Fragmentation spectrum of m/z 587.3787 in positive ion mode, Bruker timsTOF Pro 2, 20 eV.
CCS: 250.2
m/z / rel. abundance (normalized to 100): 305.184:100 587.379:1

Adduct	[2M+Na]+
Neutral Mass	282.1943
Formula	C15H26N2O3
